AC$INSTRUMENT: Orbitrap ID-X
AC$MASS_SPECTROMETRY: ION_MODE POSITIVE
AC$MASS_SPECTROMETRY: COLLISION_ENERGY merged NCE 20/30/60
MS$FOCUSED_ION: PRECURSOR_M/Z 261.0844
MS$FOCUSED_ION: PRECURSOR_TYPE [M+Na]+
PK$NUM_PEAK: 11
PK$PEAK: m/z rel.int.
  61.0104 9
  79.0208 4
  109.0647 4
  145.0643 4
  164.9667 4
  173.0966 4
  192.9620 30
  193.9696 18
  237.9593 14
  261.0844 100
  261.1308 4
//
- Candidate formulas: C9H16F2N2OS (+0.2 ppm), C11H14N2O4 (-0.7 ppm), C11H20ClFS (-2.7 ppm), C6H15ClN6O2 (+2.8 ppm), C12H15FN2S (+5.0 ppm)
- Molecular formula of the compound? C11H14N2O4
- Which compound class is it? Benzenoids / Benzene and substituted derivatives
- Which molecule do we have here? Obtucarbamate A
- Annotation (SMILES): Cc1ccc(NC(=O)OC)cc1NC(=O)OC
